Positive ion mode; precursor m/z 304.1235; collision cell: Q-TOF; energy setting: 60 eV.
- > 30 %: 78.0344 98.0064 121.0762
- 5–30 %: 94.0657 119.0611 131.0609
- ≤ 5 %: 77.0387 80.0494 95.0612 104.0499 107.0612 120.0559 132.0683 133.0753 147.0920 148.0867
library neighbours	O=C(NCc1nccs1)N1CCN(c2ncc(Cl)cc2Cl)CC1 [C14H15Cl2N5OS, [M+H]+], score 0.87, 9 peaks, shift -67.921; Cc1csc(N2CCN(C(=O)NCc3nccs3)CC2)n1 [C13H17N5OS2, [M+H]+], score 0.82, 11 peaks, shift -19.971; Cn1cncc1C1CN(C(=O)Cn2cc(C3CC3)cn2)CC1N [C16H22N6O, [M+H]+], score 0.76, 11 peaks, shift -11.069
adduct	[M+H]+
formula	C14H17N5OS
fragments	121.0762 C7H9N2+, 98.0064 C4H4NS+, 78.0344 C5H4N+
groups	urea, pyridine, piperazine, thiazole
smiles	O=C(NCc1nccs1)N1CCN(c2ccccn2)CC1
